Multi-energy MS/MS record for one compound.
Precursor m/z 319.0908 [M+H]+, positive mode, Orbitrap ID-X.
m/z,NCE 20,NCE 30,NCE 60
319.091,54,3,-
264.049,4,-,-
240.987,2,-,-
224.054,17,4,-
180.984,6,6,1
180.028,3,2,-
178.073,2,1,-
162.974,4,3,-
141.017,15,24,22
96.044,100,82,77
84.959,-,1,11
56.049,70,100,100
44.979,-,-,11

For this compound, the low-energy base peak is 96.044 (C5H6NO+) and the high-energy base peak is 56.049 (C3H6N+).
formula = C16H15FN2O2S
smiles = c1cnccc1OC1CN(C(=O)CSc2ccc(F)cc2)C1
